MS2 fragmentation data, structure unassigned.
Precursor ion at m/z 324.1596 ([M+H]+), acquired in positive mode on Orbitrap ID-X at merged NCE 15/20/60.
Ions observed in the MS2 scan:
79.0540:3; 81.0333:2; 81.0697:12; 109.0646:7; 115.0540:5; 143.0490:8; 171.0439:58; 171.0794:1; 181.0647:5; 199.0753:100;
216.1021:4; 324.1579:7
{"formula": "C20H21NO3", "smiles": "CCOc1ccc2ccccc2c1C(=O)NC(C)Cc1ccoc1"}
